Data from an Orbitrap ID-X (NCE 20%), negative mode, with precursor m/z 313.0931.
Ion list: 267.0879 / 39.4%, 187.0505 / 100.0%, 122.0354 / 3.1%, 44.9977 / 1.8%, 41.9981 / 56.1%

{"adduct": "[M+HCOO]-", "formula": "C14H12N4O2", "fragments": "267.0879 C14H11N4O2-, 187.0505 C10H7N2O2-, 122.0354 C5H4N3O-, 41.9981 CNO-", "neutral_losses": "CH2O2 (formic acid from the adduct) to 267.0879", "smiles": "O=C(NCc1cnc[nH]1)c1cc(-c2ccccc2)no1"}
